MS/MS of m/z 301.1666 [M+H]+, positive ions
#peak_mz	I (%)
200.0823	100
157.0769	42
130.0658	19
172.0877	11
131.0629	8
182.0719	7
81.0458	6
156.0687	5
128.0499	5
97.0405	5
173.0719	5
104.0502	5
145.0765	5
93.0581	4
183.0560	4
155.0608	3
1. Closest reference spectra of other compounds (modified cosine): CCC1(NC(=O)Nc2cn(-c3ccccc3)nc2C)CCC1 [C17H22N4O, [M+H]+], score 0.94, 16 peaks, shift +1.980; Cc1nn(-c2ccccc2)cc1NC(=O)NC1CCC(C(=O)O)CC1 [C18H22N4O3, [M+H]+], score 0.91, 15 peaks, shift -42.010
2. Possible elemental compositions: C9H20N10S (0.0 ppm), C16H20N4O2 (+2.3 ppm), C8H24N6O4S (+4.5 ppm), C15H24O6 (+6.8 ppm); 25 CHNOPSFCl formulas within 10 ppm
3. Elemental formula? C16H20N4O2
4. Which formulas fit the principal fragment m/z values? 200.0823 C11H10N3O+; 182.0719 C11H8N3+; 172.0877 C10H10N3+; 157.0769 C10H9N2+; 156.0687 C10H8N2+; 128.0499 C9H6N+; 97.0405 C4H5N2O+; 81.0458 C4H5N2+
5. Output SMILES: Cc1nn(-c2ccccc2)cc1NC(=O)NC1CCCOC1
6. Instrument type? Bruker timsTOF Pro 2
7. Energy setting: 40 eV
8. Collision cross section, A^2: 181.1
